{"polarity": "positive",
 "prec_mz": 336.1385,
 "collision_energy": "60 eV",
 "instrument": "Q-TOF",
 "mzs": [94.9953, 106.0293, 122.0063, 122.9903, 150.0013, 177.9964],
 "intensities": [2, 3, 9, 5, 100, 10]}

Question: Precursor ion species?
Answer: [M+H]+
Question: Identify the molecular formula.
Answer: C16H21N3O3S
Question: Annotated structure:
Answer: OC(C)(C)CN1CCN(C(=O)c2cnc(-c3ccco3)s2)CC1
Question: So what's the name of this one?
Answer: 1-{4-[2-(furan-2-yl)-1,3-thiazole-5-carbonyl]piperazin-1-yl}-2-methylpropan-2-ol
